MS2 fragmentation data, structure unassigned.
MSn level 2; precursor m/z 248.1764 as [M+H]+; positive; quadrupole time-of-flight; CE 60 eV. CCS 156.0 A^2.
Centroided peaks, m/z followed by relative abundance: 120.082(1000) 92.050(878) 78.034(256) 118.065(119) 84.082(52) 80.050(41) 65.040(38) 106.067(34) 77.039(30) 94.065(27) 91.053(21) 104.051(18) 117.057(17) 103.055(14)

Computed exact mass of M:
247.1685
Precursor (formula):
C14H22N3O+
Fragmentation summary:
120.082 C8H10N+; 118.065 C8H8N+; 92.050 C6H6N+; 84.082 C5H10N+; 78.034 C5H4N+
Fragment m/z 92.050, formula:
C6H6N+
Loss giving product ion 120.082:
C6H12N2O
Diagnostic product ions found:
84.082 = tetrahydropyridinium (piperidine type)
So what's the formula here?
C14H21N3O
Calculate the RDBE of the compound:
6
Predicted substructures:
amide; primary amine; pyridine; piperidine
Please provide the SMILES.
c1ccnc(CCCC(=O)N2CCCC(N)C2)c1
